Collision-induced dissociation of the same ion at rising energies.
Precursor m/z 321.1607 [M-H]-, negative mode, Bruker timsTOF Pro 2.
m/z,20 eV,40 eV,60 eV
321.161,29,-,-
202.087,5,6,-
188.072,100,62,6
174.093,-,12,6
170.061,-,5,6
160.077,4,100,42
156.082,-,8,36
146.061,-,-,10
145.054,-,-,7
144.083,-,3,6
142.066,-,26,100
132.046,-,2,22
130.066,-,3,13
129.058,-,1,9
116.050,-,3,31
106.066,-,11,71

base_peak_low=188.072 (C11H10NO2-); base_peak_high=142.066 (C10H8N-)
fragments	188.072 C11H10NO2-; 174.093 C11H12NO-; 160.077 C10H10NO-; 156.082 C11H10N-; 146.061 C9H8NO-; 142.066 C10H8N-; 132.046 C8H6NO-; 130.066 C9H8N-
formula	C20H22N2O2
smiles	Cc1ccccc1NC(=O)C1CC(=O)N(c2cccc(C)c2C)C1
name	1-(2,3-dimethylphenyl)-N-(2-methylphenyl)-5-oxopyrrolidine-3-carboxamide
